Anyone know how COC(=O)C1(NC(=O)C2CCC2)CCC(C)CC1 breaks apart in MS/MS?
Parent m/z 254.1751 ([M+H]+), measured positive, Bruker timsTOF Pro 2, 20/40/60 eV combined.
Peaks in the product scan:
- 83.049 [5] C5H7O+
- 95.086 [21] C7H11+
- 112.112 [100] C7H14N+
- 172.134 [24] C9H18NO2+
- 194.155 [38] C12H20NO+
- 222.149 [5] C13H20NO2+
Ion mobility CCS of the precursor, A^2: 157.3
